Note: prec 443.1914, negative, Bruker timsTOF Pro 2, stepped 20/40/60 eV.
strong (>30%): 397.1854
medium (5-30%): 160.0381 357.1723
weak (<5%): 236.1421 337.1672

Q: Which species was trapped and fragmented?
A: [M+HCOO]-
Q: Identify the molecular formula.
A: C19H25F3N4O2
Q: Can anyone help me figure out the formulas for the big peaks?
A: 397.1854 C19H24F3N4O2-, 357.1723 C19H22FN4O2-, 160.0381 C7H5F3N-
Q: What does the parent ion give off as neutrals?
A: CH2O2 (formic acid from the adduct) to 397.1854
Q: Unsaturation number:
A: 8
Q: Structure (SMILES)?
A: Cc1ncc(C(F)(F)F)cc1C(=O)N1CCN(C2(C(N)=O)CCCCC2)CC1
Q: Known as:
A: 1-{4-[2-methyl-5-(trifluoromethyl)pyridine-3-carbonyl]piperazin-1-yl}cyclohexane-1-carboxamide
